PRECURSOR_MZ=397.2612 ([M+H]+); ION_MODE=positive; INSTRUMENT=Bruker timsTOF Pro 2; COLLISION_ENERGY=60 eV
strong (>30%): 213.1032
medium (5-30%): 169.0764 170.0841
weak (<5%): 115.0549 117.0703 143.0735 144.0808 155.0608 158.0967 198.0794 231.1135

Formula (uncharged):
C23H32N4O2
Substructures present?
amide, primary amine, benzene ring, piperidine, pyrazole
Output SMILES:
Cc1cc(C)cc(-n2nc(C(=O)N3CCCC(C4CC(N)CCO4)C3)cc2C)c1
